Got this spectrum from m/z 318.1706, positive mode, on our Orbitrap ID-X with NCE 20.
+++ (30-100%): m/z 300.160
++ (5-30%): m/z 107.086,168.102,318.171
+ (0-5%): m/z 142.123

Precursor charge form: [M+H]+. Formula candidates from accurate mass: C11H23N7O2S (-0.2 ppm), C10H25ClFN5O3 (+1.0 ppm), C9H25FN5O4P (+1.6 ppm), C18H23NO4 (+1.9 ppm), C13H24ClN5O2 (+4.6 ppm); 13 CHNOPSFCl formulas within 5 ppm. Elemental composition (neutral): C18H23NO4. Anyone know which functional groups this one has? carboxylic acid; amide; benzene ring; pyrrolidine. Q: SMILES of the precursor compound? O=C(O)C(CC(=O)N1CCC2(CCOCC2)C1)c1ccccc1.
